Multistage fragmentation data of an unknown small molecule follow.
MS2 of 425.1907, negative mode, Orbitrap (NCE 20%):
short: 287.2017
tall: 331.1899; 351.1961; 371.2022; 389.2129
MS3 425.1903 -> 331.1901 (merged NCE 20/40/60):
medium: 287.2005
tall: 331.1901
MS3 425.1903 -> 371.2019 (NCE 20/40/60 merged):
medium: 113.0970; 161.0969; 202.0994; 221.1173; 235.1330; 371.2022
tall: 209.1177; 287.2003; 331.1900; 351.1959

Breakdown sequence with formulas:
C20H32ClF2O5- -(ClF2H5O)-> C20H27O4-
C20H32ClF2O5- -(ClH3O)-> C20H29F2O4-
adduct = [M+Cl]-
formula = C20H32F2O5
name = Lubiprostone
smiles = C(C)CCC(F)(F)C1(O)CCC2C(CC(=O)C2CCCCCCC(=O)O)O1
